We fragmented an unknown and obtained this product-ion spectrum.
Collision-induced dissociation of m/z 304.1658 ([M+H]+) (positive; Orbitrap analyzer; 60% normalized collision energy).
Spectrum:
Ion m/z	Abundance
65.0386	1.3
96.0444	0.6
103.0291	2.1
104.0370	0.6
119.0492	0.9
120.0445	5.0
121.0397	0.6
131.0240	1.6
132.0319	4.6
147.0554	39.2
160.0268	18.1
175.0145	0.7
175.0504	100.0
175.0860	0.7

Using [M+H]+, the arithmetic 304.1658 - 1.0073 gives 303.1585 Da for M.
Note: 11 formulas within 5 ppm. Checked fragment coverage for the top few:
C8H23ClFN7O2 -0.2 ppm, 57%
C16H21N3O3 +0.8 ppm, 99%
C9H21N9OS -1.5 ppm, 6%
C11H22ClN7O +3.6 ppm, 58%
Formula C16H21N3O3 matches the most product ion signal (+0.8 ppm, 8 rings plus double bonds).
Sub-formulas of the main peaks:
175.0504 C9H7N2O2+, loss of C7H15NO
160.0268 C8H4N2O2+, loss of C8H18NO
147.0554 C8H7N2O+, loss of C8H15NO2
132.0319 C7H4N2O+, loss of C9H18NO2
120.0445 C7H6NO+, loss of C9H16N2O2
Suggested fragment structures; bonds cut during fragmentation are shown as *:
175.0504 *C(=O)c1cnn2cc(OC)ccc12
160.0268 *Oc1ccc2c(C(*)=O)cnn2c1
147.0554 *c1cnn2cc(OC)ccc12
132.0319 *Oc1ccc2c(*)cnn2c1
Result: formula C16H21N3O3, SMILES c1(C(=O)N2CCCC(C)(OC)C2)cnn2cc(OC)ccc12
